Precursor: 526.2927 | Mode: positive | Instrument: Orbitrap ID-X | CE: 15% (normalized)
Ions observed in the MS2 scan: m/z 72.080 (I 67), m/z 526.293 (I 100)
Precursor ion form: [M+H]+
State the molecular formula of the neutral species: C30H35N7O2
Identity: Almonertinib
Top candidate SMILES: C=CC(=O)Nc1cc(Nc2nccc(-c3cn(C4CC4)c4ccccc34)n2)c(OC)cc1N(C)CCN(C)C
